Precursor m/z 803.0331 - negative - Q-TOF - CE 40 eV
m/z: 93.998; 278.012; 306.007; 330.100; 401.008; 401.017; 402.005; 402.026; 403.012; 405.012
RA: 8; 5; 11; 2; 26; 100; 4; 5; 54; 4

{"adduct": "[2M-H]-", "formula": "C16H16Cl2N2O4S", "fragments": "93.998 CH4NO2S-", "smiles": "CNS(=O)(=O)c1cc(C(=O)N2CCc3c(Cl)cc(Cl)cc3C2)c(C)o1"}
